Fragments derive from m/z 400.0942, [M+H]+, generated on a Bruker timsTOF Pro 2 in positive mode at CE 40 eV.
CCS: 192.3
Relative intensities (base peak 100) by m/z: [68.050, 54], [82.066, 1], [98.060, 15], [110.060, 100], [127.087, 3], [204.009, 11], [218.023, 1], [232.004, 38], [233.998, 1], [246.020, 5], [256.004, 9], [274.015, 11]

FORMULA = C17H16F3N3O3S
GROUPS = amide; lactam; thioether; benzene ring; trifluoromethyl
SMILES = Cc1noc(C)c1CNC(=O)CC1Sc2ccc(C(F)(F)F)cc2NC1=O
